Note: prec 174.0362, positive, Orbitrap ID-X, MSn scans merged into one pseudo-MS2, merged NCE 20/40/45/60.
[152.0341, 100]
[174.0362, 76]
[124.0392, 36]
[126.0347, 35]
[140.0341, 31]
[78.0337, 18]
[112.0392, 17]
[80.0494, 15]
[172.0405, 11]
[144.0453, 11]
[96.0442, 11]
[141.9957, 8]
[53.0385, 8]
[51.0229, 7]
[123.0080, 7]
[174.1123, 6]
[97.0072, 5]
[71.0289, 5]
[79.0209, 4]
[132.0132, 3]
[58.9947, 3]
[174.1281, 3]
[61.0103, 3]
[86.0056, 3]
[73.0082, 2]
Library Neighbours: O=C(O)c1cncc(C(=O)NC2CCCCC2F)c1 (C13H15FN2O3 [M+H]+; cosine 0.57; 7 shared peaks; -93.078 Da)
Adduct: [M+H]+
Neutral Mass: 173.0288
Formula: C7H5F2NO2
Fragments: 126.0347 C6H5FNO+; 124.0392 C6H6NO2+; 96.0442 C5H6NO+; 80.0494 C5H6N+; 78.0337 C5H4N+
Smiles: O=C(O)c1ccc(C(F)F)nc1
Name: 6-(DIFLUOROMETHYL)NICOTINIC ACID
